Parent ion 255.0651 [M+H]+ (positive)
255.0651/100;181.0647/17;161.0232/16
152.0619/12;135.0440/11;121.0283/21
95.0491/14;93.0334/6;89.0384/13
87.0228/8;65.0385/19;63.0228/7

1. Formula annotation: C15H10O4
2. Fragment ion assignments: 95.0491 C6H7O+; 93.0334 C6H5O+; 65.0385 C5H5+; 63.0228 C5H3+
3. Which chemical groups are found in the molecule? phenol, benzene ring
4. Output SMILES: O=c1cc(-c2ccc(O)c(O)c2)oc2ccccc12
5. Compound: 3',4'-Dihydroxyflavone
6. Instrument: Orbitrap ID-X, MSn scans merged into one pseudo-MS2
7. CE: merged NCE 20/40/60
